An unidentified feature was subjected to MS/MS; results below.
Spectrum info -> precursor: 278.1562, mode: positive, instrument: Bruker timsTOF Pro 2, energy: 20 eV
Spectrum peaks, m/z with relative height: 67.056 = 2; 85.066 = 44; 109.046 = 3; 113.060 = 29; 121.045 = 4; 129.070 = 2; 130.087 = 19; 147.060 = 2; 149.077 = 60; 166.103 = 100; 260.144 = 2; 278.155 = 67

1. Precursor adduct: [M+H]+
2. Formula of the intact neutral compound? C16H20FNO2
3. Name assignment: N-{[1-(3-fluorophenyl)cyclopropyl]methyl}oxane-4-carboxamide
4. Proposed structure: O=C(NCC1(c2cccc(F)c2)CC1)C1CCOCC1
